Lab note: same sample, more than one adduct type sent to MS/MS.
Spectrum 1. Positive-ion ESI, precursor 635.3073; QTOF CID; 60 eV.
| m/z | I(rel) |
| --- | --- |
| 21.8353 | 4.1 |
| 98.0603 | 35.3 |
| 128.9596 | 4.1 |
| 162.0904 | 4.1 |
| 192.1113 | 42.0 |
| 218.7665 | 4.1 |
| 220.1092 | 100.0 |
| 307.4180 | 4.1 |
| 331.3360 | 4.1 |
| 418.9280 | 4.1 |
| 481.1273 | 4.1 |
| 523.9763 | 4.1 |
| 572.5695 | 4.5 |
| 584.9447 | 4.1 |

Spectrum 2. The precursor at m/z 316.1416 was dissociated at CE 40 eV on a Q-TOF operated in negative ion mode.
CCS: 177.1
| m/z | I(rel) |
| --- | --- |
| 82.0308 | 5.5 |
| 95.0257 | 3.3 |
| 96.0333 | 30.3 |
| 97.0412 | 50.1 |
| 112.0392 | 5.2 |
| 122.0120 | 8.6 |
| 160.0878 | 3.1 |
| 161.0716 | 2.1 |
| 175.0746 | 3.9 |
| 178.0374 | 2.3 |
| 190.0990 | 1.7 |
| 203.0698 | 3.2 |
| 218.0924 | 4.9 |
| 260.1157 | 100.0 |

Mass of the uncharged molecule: 317.1500 from 635.3073 as [2M+H]+; 317.1489 from 316.1416 as [M-H]-.
1. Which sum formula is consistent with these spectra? C15H19N5O3
2. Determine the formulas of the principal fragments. from the [2M+H]+ precursor, 220.1092 C11H14N3O2+; 192.1113 C10H14N3O+; 98.0603 C5H8NO+
3. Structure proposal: Cc1conc1NC(=O)C1CC(=O)N(C)C1c1cnn(C)c1C
